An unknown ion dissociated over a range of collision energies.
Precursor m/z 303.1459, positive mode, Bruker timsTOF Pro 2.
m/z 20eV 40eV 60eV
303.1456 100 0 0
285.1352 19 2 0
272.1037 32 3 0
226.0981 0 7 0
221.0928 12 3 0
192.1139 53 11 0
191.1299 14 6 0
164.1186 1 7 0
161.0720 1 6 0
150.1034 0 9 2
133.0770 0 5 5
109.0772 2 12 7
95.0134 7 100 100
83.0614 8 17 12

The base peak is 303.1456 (C15H19N4O3+) when the collision energy is low and 95.0134 (C5H3O2+) when it is high.
1. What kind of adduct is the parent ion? [M+H]+
2. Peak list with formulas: 285.1352 C15H17N4O2+; 272.1037 C14H14N3O3+; 221.0928 C11H13N2O3+; 192.1139 C10H14N3O+; 191.1299 C10H15N4+; 109.0772 C6H9N2+; 95.0134 C5H3O2+; 83.0614 C4H7N2+
3. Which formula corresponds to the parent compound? C15H18N4O3
4. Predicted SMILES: CN1C(=O)CCC(NC(=O)c2ccoc2)C1c1nccn1C
5. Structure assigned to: N-[(2R,3R)-1-methyl-2-(1-methyl-1H-imidazol-2-yl)-6-oxopiperidin-3-yl]furan-3-carboxamide
